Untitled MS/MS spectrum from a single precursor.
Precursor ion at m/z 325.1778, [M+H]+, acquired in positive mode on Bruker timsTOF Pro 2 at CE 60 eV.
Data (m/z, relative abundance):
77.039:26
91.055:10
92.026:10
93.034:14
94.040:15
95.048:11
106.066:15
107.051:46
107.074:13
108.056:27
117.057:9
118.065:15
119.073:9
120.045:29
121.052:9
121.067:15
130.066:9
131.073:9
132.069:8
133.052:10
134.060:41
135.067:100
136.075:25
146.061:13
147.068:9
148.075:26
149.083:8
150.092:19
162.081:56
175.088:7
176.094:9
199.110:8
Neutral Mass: 324.1699
Formula: C17H20N6O
Rdbe: 11
Groups: methoxy, aniline nitrogen, benzene ring, piperazine
Name: 1-(3-methoxyphenyl)-4-{3-methyl-[1,2,4]triazolo[4,3-b]pyridazin-6-yl}piperazine
Smiles: COc1cccc(N2CCN(c3ccc4nnc(C)n4n3)CC2)c1
